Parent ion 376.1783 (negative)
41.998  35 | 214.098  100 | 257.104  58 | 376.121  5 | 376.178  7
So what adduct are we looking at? [M-H]-. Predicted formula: C21H23N5O2. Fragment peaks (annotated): 257.104 C13H13N4O2-; 214.098 C12H12N3O-; 41.998 CNO-. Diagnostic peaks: 41.998 = cyanate. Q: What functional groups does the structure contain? urea; benzene ring; pyridine; pyrazole. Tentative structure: Cc1cnccc1CCNC(=O)Nc1cccc(-c2n[nH]c3c2COCC3)c1. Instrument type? Orbitrap ID-X. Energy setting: NCE 15%.
